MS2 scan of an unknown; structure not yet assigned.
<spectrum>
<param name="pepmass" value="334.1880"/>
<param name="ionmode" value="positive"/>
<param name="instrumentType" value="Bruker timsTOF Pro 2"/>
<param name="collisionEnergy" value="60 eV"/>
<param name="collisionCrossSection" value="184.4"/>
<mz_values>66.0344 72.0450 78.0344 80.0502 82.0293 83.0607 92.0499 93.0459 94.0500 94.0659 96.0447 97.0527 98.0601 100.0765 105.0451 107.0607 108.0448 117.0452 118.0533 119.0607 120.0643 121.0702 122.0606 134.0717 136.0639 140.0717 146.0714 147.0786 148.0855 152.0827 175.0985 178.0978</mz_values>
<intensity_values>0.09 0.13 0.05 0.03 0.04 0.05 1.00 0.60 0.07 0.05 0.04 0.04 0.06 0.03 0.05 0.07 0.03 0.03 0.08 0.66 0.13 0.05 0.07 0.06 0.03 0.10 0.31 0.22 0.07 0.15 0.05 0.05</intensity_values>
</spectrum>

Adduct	[M+H]+
Neutral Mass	333.1801
Precursor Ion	C16H24N5O3+
Fragments	152.0827 C7H10N3O+; 146.0714 C8H8N3+; 140.0717 C7H10NO2+; 119.0607 C7H7N2+; 93.0459 C5H5N2+; 92.0499 C6H6N+; 72.0450 C3H6NO+; 66.0344 C4H4N+
Formula	C16H23N5O3
Rdbe	8
Groups	amide; lactam; methoxy; aniline nitrogen; pyrimidine
Smiles	COCc1cc(N2CC(N3CC(C(=O)N(C)C)CC3=O)C2)ncn1
